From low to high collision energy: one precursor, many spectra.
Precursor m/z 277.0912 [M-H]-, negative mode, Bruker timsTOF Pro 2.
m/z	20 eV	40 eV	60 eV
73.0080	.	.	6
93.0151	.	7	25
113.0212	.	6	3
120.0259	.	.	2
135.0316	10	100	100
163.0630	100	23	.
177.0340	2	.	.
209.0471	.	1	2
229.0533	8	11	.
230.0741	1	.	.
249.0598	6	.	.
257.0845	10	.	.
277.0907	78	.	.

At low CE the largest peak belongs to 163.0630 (C7H7N4O-); by high CE, 135.0316 (C5H3N4O-) is largest.
Q: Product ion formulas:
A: 257.0845 C13H10FN4O-, 229.0533 C11H6FN4O-, 163.0630 C7H7N4O-, 135.0316 C5H3N4O-, 93.0151 C6H2F-
Q: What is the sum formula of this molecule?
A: C13H12F2N4O
Q: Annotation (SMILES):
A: O=C(Nc1n[nH]c(C2CCC2)n1)c1cc(F)ccc1F
